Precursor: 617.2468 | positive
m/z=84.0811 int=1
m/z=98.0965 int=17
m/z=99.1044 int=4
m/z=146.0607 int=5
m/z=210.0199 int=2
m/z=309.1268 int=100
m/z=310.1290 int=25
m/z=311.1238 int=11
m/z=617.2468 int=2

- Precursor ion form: [2M+H]+
- Anyone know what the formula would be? C15H20N2O3S
- Deduce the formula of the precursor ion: C30H41N4O6S2+
- Fragmentation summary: 309.1268 C15H21N2O3S+, 146.0607 C9H8NO+, 98.0965 C6H12N+
- SMILES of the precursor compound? O=S(=O)(c1ccc2c(c1)C(=O)NCC2)N1CCC(C)CC1
- Known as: 7-[(4-methylpiperidin-1-yl)sulfonyl]-1,2,3,4-tetrahydroisoquinolin-1-one
- Which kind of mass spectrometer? Bruker timsTOF Pro 2
- Collision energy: stepped 20/40/60 eV
- Collision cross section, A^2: 241.7
